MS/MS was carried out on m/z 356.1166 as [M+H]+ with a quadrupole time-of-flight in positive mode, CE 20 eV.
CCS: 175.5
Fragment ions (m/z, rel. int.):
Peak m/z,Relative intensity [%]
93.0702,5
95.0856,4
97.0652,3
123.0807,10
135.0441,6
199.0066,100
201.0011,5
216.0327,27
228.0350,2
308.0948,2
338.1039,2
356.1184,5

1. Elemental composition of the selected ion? C16H22NO6S+
2. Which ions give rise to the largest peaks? 216.0327 C8H10NO4S+; 199.0066 C8H7O4S+; 135.0441 C8H7O2+; 123.0807 C8H11O+; 97.0652 C6H9O+; 95.0856 C7H11+; 93.0702 C7H9+
3. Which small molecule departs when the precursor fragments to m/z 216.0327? C8H12O2
4. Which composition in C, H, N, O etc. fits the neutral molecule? C16H21NO6S
5. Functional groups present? alcohol, sulfonamide, benzene ring
6. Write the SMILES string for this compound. O=S(=O)(NC1CC(O)C12CCOCC2)c1cccc2c1OCCO2
7. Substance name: N-[(1R,3R)-3-hydroxy-7-oxaspiro[3.5]nonan-1-yl]-2,3-dihydro-1,4-benzodioxine-5-sulfonamide
